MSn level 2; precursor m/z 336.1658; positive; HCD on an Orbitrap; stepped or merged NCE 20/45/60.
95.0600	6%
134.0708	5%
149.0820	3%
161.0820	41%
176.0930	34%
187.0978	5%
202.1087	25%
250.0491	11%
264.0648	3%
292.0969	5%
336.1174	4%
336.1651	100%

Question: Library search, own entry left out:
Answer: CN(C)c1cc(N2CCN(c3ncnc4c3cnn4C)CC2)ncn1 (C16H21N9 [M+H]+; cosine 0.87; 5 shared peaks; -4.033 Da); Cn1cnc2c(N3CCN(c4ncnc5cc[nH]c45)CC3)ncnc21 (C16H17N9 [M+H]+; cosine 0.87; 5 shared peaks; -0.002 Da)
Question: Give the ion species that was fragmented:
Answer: [M+NH4]+
Question: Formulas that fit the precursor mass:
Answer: C15H18N4O4 (-2.6 ppm), C14H26Cl2F2O (-2.8 ppm), C9H23ClN4O6 (+4.3 ppm); 20 CHNOPSFCl formulas within 5 ppm
Question: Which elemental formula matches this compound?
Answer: C15H18N4O4
Question: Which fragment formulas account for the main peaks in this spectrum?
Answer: 187.0978 C10H11N4+
Question: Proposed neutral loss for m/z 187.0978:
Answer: C5H11NO4
Question: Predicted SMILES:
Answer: C(=O)(OCC)c1ccc(Oc2nc(OC)nc(N(C)C)n2)cc1
